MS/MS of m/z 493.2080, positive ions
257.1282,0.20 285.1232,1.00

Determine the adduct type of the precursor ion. [M+H]+
MolecularFormula: C26H28N4O6
MS2 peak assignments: 257.1282 C15H17N2O2+
Present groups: methoxy, benzene ring
Proposed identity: 6-(4-BUTOXYPHENYL)-2-{[3-(3,4,5-TRIMETHOXYPHENYL)-1,2,4-OXADIAZOL-5-YL]METHYL}-2,3-DIHYDROPYRIDAZIN-3-ONE
Putative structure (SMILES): CCCCOc1ccc(-c2ccc(=O)n(Cc3nc(-c4cc(OC)c(OC)c(OC)c4)no3)n2)cc1
Instrument: Orbitrap ID-X
CE: NCE 15
